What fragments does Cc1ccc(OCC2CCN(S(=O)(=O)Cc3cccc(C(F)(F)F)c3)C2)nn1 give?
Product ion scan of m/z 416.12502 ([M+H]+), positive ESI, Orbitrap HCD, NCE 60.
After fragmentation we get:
mz	int [%]	ion
67.05416	2.9	C5H7+
82.06509	2.5	C5H8N+
109.04485	2.0	C7H6F+
111.05526	9.5	C5H7N2O+
130.03209	2.8	C5H8NOS+
134.09642	5.7
159.04158	100.0	C8H6F3+
240.09953	5.6
